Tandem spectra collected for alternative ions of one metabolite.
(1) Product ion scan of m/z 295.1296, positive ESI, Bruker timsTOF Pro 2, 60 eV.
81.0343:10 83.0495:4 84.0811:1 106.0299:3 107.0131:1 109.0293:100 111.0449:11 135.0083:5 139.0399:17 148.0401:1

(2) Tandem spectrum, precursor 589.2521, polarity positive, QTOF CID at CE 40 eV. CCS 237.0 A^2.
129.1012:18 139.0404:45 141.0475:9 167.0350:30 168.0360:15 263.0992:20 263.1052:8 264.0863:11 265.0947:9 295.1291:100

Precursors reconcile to 294.1223 from 295.1296 as [M+H]+; 294.1224 from 589.2521 as [2M+H]+.
{"formula": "C14H18N2O5", "fragments": "from the [M+H]+ precursor, 139.0399 C7H7O3+, 135.0083 C7H3O3+, 111.0449 C6H7O2+, 109.0293 C6H5O2+, 81.0343 C5H5O+", "smiles": "C(C(=O)OC)c1occc1C(=O)NC1CCC(=O)N(C)C1", "name": "methyl 2-{3-[(1-methyl-6-oxopiperidin-3-yl)carbamoyl]furan-2-yl}acetate"}
